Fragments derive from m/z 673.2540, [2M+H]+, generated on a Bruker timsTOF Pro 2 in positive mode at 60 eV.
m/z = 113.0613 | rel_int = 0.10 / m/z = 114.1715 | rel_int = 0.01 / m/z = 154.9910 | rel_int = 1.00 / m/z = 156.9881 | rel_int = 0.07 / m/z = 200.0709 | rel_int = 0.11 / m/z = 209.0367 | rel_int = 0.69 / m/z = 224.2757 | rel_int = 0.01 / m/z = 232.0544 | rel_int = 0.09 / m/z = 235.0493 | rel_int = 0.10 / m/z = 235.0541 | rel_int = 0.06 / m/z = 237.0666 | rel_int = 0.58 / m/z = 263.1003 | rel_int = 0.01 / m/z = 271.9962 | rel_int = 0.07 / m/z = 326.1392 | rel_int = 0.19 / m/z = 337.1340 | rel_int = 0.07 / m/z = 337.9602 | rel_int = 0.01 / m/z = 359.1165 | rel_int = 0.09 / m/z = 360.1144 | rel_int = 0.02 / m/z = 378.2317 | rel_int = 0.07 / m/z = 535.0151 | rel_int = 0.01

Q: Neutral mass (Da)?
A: 336.1241
Q: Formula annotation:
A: C17H21ClN2O3
Q: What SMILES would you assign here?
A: CC1NC(=O)CCC1NC(=O)c1ccc(OC2CCC2)cc1Cl
